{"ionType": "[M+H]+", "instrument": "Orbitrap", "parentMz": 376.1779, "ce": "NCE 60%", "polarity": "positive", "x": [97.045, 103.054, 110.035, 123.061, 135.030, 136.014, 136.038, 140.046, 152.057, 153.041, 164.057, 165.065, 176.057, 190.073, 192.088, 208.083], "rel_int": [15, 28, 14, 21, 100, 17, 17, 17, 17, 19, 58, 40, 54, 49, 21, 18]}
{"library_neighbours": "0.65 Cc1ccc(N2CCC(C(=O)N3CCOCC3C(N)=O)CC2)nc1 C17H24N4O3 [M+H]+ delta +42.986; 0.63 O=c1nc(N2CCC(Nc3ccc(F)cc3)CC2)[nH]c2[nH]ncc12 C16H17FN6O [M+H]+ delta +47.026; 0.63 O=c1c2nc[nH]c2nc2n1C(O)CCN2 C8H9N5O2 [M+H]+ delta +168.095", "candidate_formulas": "C18H22FN5O3 (-0.1 ppm), C12H30ClN5O4S (-0.2 ppm), C19H26N3O3P (-1.5 ppm), C16H27FN3O4P (-4.5 ppm); 37 CHNOPSFCl formulas within 5 ppm", "formula": "C18H22FN5O3", "precursor_ion": "C18H23FN5O3+", "smiles": "c1cc(F)ccc1OCC(O)CNc1nc2c(cnn2C(C)(C)C)c(=O)[nH]1"}
